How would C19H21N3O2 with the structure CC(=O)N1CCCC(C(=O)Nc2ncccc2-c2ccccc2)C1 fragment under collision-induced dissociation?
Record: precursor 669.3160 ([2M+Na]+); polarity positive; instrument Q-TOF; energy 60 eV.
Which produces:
**> 30 %** 346.1527
**5–30 %** 193.0739	176.0692
CCS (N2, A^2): 252.8
